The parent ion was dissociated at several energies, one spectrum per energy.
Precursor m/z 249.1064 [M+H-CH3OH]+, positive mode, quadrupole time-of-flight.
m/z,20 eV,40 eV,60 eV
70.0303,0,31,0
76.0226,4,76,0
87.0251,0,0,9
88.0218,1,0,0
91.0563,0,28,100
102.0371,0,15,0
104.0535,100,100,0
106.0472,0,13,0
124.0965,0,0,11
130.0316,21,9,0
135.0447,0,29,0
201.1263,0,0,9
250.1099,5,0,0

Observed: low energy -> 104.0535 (C4H10NS+) base peak; high energy -> 91.0563 (C4H11S+) base peak.
{"fragments": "130.0316 C5H8NOS+, 104.0535 C4H10NS+, 102.0371 C4H8NS+, 91.0563 C4H11S+, 76.0226 C2H6NS+, 70.0303 C3H4NO+", "formula": "C14H20N2O2S", "smiles": "COCc1ccc(CNC(=O)N2CCSCC2)cc1"}
